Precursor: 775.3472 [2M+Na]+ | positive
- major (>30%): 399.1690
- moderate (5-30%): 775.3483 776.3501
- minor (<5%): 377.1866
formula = C23H24N2O3
instrument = Bruker timsTOF Pro 2
collision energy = 20 eV
ccs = 277.7
